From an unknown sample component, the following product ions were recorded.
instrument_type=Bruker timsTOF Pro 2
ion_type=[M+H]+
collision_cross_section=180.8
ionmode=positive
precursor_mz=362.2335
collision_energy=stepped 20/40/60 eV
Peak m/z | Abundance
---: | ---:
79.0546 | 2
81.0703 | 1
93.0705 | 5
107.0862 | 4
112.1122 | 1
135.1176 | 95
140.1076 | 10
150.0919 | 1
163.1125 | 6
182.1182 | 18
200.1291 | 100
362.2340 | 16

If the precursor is [M+H]+, then M = 362.2335 - 1.0073 = 361.2262 Da.
Within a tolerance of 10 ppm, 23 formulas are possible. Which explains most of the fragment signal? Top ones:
C14H31N7O2S +0.6 ppm, 100%
C21H31NO4 +2.5 ppm, 100%
C15H32N5O3P +5.4 ppm, 100%
Parsimony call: C21H31NO4 (+2.5 ppm, RDBE 7) beats C14H31N7O2S, which covers the fragments equally but needs more heteroatom kinds.
Main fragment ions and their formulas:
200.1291 C10H18NO3+, loss of C11H14O
182.1182 C10H16NO2+, loss of C11H16O2
163.1125 C11H15O+, loss of C10H17NO3
140.1076 C8H14NO+, loss of C13H18O3
135.1176 C10H15+, loss of C11H17NO4
107.0862 C8H11+, loss of C13H21NO4
93.0705 C7H9+, loss of C14H23NO4
Fragment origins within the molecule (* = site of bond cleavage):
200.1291 *N1C(C)CCC2OC(C(=O)OC)CC21
163.1125 *C(=O)C1C2CC3CC(C2)CC1C3
140.1076 *C1CC2C(CCC(C)N2*)O1
135.1176 *C1C2CC3CC(C2)CC1C3
Identification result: methyl 4-(adamantane-2-carbonyl)-5-methyl-octahydrofuro[3,2-b]pyridine-2-carboxylate (C21H31NO4) with SMILES O=C(C1C2CC3CC(C2)CC1C3)N1C(C)CCC2OC(C(=O)OC)CC21.
